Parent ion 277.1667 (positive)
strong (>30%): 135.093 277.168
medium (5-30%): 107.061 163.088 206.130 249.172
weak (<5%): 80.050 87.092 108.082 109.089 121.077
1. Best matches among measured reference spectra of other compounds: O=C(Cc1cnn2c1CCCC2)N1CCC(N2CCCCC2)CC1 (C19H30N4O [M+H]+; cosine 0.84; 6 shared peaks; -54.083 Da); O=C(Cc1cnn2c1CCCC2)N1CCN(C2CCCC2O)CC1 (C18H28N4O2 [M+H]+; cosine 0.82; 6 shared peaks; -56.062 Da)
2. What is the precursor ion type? [M+H]+
3. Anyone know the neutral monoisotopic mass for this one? 276.1586
4. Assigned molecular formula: C14H20N4O2
5. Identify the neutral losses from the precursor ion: CO (carbon monoxide) to 249.172
6. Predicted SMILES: c1(CC(=O)N2CCNC(=O)C2C)cnn2c1CCCC2
7. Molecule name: 3-methyl-4-(2-{4H,5H,6H,7H-pyrazolo[1,5-a]pyridin-3-yl}acetyl)piperazin-2-one
8. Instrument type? Bruker timsTOF Pro 2
9. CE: 20/40/60 eV combined
10. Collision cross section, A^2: 169.4
